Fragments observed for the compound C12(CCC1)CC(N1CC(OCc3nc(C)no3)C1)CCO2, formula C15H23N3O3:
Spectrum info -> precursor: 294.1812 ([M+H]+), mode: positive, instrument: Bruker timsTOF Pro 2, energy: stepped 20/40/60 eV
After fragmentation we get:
strong (>30%): 294.182 [C15H24N3O3+]
medium (5-30%): 82.065 [C5H8N+] 95.086 [C7H11+] 110.097 [C7H12N+] 125.096 [C8H13O+] 155.082 [C7H11N2O2+] 180.139 [C11H18NO+] 226.119 [C10H16N3O3+]
Ion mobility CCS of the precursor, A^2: 173.7
